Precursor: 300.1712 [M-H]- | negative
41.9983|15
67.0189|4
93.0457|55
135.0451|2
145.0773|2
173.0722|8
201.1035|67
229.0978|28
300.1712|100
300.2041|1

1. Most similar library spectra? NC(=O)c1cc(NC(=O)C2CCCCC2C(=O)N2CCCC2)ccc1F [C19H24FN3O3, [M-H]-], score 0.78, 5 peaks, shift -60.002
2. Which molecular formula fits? C17H23N3O2
3. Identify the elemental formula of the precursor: C17H22N3O2-
4. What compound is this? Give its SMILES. O=C(Nc1ccncc1)C1CCCCC1C(=O)N1CCCC1
5. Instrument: Orbitrap ID-X
6. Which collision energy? stepped or merged NCE 20/45/60
